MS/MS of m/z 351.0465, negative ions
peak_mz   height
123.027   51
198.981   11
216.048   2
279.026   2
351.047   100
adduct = [M-H]-
formula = C15H16N2O4S2
smiles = CCOC(=O)NS(=O)(=O)c1cnccc1Sc1cccc(C)c1
instrument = Orbitrap ID-X
collision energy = NCE 20
